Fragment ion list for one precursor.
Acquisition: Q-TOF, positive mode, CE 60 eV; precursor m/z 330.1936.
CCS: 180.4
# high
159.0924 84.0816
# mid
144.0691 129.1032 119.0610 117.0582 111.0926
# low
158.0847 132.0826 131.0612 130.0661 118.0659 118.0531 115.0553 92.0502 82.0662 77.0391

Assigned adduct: [M+H]+. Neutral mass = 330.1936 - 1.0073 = 329.1863 Da.
Formula: C17H23N5O2, +3.5 ppm, RDBE 9 (one of 24 candidates at 10 ppm).
Reading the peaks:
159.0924 C10H11N2+, loss of C7H13N3O2
144.0691 C9H8N2+, loss of C8H16N3O2
129.1032 C6H13N2O+, loss of C11H11N3O
119.0610 C7H7N2+, loss of C10H17N3O2
111.0926 C6H11N2+, loss of C11H13N3O2
92.0502 C6H6N+, loss of C11H18N4O2
84.0816 C5H10N+, loss of C12H14N4O2; tetrahydropyridinium (piperidine type)
Q: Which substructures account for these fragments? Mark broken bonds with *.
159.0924 *CCc1nn(C)c2ccccc12
144.0691 *Cc1nn(C)c2ccccc12
129.1032 *NC1C(=O)NCCC1C
119.0610 *c1nn(*)c2ccccc12
These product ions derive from CC1CCNC(=O)C1NC(=O)NCCc1nn(C)c2ccccc12, molecular formula C17H23N5O2.
